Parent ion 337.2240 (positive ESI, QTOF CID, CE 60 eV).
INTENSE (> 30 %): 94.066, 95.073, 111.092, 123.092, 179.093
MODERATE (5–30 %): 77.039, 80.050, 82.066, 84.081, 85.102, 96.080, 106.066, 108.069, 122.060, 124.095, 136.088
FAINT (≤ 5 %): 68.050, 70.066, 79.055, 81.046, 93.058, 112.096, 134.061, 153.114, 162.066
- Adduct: [M+H]+
- Can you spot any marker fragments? 84.081 = tetrahydropyridinium (piperidine type)
- Formula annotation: C17H28N4O3
- Functional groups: ester, amide, piperidine
- Translate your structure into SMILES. CCOC(=O)c1nc(C2CCN(C(=O)C(C)C(C)(C)C)CC2)n[nH]1
